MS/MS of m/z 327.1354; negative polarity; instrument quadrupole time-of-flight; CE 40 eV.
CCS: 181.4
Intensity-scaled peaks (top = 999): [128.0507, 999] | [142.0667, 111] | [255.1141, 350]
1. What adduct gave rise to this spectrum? [M-H]-
2. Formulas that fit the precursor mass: C18H20N2O4 (+1.1 ppm), C21H19F3 (-3.7 ppm), C19H21FN2S (+5.3 ppm), C11H17FN8O3 (+5.8 ppm), C15H24N2O4S (-9.1 ppm); 52 CHNOPSFCl formulas within 10 ppm
3. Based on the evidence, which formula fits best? C18H20N2O4
4. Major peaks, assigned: 255.1141 C15H15N2O2-; 128.0507 C9H6N-
5. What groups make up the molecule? carboxylic acid; amide; benzene ring; pyridine
6. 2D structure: O=C(O)CCN(CC1CCCO1)C(=O)c1nccc2ccccc12
